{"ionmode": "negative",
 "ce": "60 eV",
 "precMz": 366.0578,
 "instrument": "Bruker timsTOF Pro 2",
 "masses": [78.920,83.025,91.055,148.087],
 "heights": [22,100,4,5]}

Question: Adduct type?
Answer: [M-H]-
Question: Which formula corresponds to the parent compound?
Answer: C14H18BrN5O2
Question: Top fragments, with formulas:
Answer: 148.087 C8H10N3-; 83.025 C3H3N2O-; 78.920 Br-
Question: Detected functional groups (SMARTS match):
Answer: amide; pyrazole; aryl bromide
Question: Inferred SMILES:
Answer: CCc1n[nH]c(C(=O)NC(C)(c2noc(C)n2)C2CC2)c1Br
